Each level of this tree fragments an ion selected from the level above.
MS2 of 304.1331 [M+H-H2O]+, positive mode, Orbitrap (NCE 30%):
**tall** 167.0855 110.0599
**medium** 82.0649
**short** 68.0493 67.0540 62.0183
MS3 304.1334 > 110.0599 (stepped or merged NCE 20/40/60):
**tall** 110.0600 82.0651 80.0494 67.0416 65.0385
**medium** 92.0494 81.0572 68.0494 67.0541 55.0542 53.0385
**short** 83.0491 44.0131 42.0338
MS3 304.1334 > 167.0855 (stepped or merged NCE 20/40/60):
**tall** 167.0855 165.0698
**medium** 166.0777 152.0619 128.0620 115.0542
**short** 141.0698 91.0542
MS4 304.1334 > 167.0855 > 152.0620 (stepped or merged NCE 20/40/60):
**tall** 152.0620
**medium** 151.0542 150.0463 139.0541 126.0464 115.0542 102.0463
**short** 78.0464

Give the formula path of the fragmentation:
C20H18NO2+ -(C14H10O)-> C6H8NO+
C20H18NO2+ -(C7H7NO2)-> C13H11+ -(CH3)-> C12H8+
Question: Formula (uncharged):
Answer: C20H19NO3
Question: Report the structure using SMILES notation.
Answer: O=C(Cc1ccc(-c2ccccc2)cc1)NCC(O)c1ccoc1
